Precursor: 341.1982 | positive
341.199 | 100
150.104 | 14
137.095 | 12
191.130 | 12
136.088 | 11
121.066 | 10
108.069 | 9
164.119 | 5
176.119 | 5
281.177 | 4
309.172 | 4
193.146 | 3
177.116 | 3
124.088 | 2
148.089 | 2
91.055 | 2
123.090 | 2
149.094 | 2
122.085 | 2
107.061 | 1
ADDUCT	[M+H]+
CANDIDATE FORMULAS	C11H26ClFN8O (+2.1 ppm), C19H24N4O2 (+2.9 ppm), C16H28N4O2S (-7.0 ppm); 36 CHNOPSFCl formulas within 10 ppm
FORMULA	C19H24N4O2
GROUPS	amide; methoxy; benzene ring; piperazine; pyrimidine
SMILES	COC(C(=O)N1CCN(c2cc(C)nc(C)n2)CC1)c1ccccc1
INSTRUMENT	Bruker timsTOF Pro 2
COLLISION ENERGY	stepped 20/40/60 eV
CCS	183.6
